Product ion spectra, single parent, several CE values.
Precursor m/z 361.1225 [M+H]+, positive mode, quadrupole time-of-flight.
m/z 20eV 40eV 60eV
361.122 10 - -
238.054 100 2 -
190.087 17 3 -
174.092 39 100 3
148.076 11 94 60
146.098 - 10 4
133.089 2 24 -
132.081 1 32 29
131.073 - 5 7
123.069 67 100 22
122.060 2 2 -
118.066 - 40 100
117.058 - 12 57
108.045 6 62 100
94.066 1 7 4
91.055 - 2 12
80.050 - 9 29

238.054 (C11H12NO3S+) dominates at low energy and 118.066 (C8H8N+) at high energy.
Question: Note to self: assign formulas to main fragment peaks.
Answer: 238.054 C11H12NO3S+; 174.092 C11H12NO+; 148.076 C9H10NO+; 146.098 C10H12N+; 133.089 C9H11N+; 132.081 C9H10N+; 123.069 C7H9NO+; 118.066 C8H8N+
Question: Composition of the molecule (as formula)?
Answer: C18H20N2O4S
Question: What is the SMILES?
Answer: COc1ccccc1NS(=O)(=O)c1ccc2c(c1)CC(C)N2C(C)=O
